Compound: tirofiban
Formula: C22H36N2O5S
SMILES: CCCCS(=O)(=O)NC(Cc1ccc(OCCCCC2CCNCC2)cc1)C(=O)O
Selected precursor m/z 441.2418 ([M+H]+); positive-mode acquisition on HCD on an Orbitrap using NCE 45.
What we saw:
strong (>30%): 276.196 [C17H26NO2+] 140.143 [C9H18N+]
medium (5-30%): 138.128 [C9H16N+] 98.096 [C6H12N+] 441.242 [C22H37N2O5S+] 260.201 [C17H26NO+] 273.196 [C17H25N2O+] 112.112 [C7H14N+] 84.080 [C5H10N+] 56.049 [C3H6N+] 275.211 [C17H27N2O+] 126.127 [C8H16N+]
